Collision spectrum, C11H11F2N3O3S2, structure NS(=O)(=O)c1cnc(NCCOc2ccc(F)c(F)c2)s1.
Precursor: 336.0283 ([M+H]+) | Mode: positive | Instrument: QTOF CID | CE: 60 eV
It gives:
97.9943:100%
125.0175:39%
126.0250:29% = C5H6N2S+
98.0071:23%
99.0145:22%
127.0342:22%
70.9837:13%
111.0016:11% = C4H3N2S+
100.0226:10%
72.9992:8%
83.9914:8%
109.0455:7%
206.0062:7%
69.9758:6%
100.0107:6%
